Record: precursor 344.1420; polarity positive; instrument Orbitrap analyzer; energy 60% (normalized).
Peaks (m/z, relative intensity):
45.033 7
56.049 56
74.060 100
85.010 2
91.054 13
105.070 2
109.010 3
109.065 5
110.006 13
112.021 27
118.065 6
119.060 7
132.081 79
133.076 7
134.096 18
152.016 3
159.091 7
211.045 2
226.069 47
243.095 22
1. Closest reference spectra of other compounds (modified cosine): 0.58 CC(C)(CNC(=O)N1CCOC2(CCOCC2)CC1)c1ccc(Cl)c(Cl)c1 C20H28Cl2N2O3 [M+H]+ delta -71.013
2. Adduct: [M+H]+
3. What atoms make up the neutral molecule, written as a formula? C18H21N3O2S
4. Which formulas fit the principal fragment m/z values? 132.081 C9H10N+, 74.060 C3H8NO+, 56.049 C3H6N+
5. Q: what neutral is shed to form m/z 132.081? C9H12N2O2S
6. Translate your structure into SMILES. Cc1ccc(C2=NN(C(=O)CNCCO)C(c3cccs3)C2)cc1
